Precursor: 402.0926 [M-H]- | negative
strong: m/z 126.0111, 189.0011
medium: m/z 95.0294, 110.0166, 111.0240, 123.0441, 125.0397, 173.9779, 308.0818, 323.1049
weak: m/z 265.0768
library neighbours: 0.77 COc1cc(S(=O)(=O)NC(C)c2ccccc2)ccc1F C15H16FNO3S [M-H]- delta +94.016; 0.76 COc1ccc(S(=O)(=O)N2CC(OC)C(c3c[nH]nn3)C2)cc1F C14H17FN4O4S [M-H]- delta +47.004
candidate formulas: C16H23Cl2N5OS (-0.4 ppm), C19H18FN3O4S (-0.8 ppm), C27H14FNO2 (-2.4 ppm), C19H21ClF3NOS (+3.5 ppm); 95 CHNOPSFCl formulas within 5 ppm
formula: C19H18FN3O4S
smiles: COc1ccc(-c2ccc(C)c(NS(=O)(=O)c3ccc(OC)c(F)c3)c2)nn1
instrument: Orbitrap ID-X
collision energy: 45% (normalized)
